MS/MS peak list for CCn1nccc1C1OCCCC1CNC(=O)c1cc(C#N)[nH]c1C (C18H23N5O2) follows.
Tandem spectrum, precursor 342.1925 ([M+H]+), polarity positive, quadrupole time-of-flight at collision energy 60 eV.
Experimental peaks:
78.034 [6],
80.050 [5],
81.045 [10],
91.055 [3],
94.066 [6],
97.065 [3],
105.045 [8],
107.061 [7],
108.083 [2],
109.077 [10],
119.061 [7],
121.077 [10],
133.040 [100],
135.093 [8],
147.092 [2],
181.134 [11]
